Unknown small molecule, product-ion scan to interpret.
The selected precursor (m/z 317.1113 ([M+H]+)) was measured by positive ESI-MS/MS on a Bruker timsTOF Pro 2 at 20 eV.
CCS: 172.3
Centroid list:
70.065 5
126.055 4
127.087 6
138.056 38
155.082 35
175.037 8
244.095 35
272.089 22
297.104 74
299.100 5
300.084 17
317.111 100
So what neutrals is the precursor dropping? FH (hydrogen fluoride) to 297.104; CH3NO (formamide (or NH3 + CO)) to 272.089. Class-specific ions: 70.065 = pyrrolinium (proline/pyrrolidine immonium). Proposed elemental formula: C14H15F3N2O3. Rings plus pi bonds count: 7. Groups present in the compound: amide; benzene ring; pyrrolidine; trifluoromethyl. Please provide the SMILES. NC(=O)C1CCN(C(=O)COc2ccc(C(F)(F)F)cc2)C1.
